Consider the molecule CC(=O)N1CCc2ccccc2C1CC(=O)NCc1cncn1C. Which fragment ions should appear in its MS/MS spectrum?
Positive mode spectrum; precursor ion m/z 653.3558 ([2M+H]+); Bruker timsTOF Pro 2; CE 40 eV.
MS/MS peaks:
> 30 %: [327.1822 [C18H23N4O2+]]
5–30 %: [95.0597 [C5H7N2+]; 174.0930 [C11H12NO+]; 216.1044]
≤ 5 %: [83.0614 [C4H7N2+]]
CCS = 250.5
